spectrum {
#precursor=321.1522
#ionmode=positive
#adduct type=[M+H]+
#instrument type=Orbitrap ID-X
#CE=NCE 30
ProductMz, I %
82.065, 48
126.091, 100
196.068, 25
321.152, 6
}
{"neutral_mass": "320.1449", "precursor_ion": "C16H19F2N4O+", "fragments": "196.068 C9H8F2N3+; 126.091 C7H12NO+; 82.065 C5H8N+", "formula": "C16H18F2N4O", "rdbe": "9", "groups": "amide; secondary amine; benzene ring; pyrrolidine; pyrazole; aryl fluoride", "smiles": "c1c(NC(=O)CCC2CCNC2)n[nH]c1-c1cc(F)cc(F)c1"}
